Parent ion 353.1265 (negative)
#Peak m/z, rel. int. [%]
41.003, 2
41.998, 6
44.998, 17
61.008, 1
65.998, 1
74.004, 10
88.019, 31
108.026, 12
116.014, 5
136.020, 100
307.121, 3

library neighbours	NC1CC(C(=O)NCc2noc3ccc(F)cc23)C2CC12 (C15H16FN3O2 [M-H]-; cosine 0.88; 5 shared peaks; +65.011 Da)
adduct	[M+HCOO]-
formula	C14H17FN4O3
fragments	307.121 C14H16FN4O3-, 136.020 C7H3FNO-, 116.014 C7H2NO-, 108.026 C6H3FN-, 88.019 C6H2N-, 41.998 CNO-
neutral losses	CH2O2 (formic acid from the adduct) to 307.121
rdbe	8
smiles	NCC1CN(C(=O)NCc2noc3ccc(F)cc23)CCO1
instrument	Orbitrap ID-X, MSn scans merged into one pseudo-MS2
collision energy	stepped or merged NCE 15/20/40/60
